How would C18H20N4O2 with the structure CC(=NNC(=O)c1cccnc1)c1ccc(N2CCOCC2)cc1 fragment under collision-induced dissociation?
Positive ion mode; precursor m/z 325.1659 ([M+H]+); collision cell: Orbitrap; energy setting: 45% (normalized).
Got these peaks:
major, over 30%:
203.118; 80.049
moderate, 5 to 30%:
162.091; 91.054; 108.068; 162.066; 188.107; 123.055; 121.039; 134.096; 132.080; 118.065
minor, up to 5%:
106.065; 119.073
